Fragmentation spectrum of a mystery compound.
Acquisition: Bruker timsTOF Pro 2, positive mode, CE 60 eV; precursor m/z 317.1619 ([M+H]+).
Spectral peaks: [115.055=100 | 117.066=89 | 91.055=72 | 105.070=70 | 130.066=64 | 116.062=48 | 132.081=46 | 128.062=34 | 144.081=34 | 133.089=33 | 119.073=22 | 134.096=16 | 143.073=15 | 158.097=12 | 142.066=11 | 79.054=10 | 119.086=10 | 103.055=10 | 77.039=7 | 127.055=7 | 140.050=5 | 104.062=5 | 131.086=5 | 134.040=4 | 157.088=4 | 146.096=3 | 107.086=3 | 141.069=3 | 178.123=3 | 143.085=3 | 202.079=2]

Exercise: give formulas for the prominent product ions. 130.066 C9H8N+, 117.066 C4H9N2O2+, 115.055 C9H7+, 105.070 C8H9+, 91.055 C7H7+. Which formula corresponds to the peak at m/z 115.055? C9H7+. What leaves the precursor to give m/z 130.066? C7H13N3O3. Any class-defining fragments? 91.055 = benzyl/tropylium. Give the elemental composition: C16H20N4O3. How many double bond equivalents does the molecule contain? 9. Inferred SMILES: Cc1ccccc1C1CN(C(=O)NCc2nonc2C)CCO1.
